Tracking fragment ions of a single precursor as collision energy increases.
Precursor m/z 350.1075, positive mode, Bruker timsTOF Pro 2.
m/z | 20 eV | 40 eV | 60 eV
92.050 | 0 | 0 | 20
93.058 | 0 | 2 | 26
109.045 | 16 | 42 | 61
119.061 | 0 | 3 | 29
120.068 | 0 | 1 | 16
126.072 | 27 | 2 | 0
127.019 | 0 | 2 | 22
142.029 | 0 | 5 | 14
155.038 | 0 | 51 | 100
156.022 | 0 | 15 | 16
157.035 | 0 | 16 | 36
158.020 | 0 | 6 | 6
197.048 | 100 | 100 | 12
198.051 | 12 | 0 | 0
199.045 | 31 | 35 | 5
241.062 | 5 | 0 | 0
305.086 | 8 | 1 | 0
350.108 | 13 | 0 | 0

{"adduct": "[M+H]+", "fragments": "156.022 C7H7ClNO+, 126.072 C7H9FN+, 120.068 C7H8N2+, 119.061 C7H7N2+, 109.045 C7H6F+, 92.050 C6H6N+", "formula": "C17H17ClFN3O2", "smiles": "CC(=O)Nc1ccc(NCC(=O)NCc2ccccc2F)c(Cl)c1"}
